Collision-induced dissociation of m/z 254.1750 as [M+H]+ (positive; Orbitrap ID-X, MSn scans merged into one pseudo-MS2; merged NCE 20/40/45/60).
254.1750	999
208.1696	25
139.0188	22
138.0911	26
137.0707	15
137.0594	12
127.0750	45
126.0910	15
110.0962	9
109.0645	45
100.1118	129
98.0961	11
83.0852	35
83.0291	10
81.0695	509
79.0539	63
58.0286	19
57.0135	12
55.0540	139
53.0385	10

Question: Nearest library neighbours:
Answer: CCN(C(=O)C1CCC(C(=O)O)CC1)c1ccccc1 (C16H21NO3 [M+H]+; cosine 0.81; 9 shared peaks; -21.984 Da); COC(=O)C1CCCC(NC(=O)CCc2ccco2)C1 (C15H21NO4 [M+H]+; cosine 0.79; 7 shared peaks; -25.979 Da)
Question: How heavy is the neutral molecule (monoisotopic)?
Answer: 253.1678
Question: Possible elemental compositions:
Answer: C14H23NO3 (-0.3 ppm), C7H23N7OS (-3.0 ppm), C9H24ClN5O (+3.1 ppm); 6 CHNOPSFCl formulas within 5 ppm
Question: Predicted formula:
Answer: C14H23NO3
Question: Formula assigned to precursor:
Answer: C14H24NO3+
Question: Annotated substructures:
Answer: carboxylic acid; amide; pyrrolidine
Question: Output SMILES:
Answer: CC1CC(C)N(C(=O)C2CCC(C(=O)O)CC2)C1
